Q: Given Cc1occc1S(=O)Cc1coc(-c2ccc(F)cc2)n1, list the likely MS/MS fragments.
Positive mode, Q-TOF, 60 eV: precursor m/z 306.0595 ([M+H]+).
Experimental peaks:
ABUNDANT (over 30%): 101.039 121.045 122.041 | LESS ABUNDANT (5 to 30%): 75.023 [C6H3+] 95.029 [C6H4F+] 148.056 [C9H7FN+] | LOW ABUNDANCE (up to 5%): 74.016
CCS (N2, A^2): 164.3
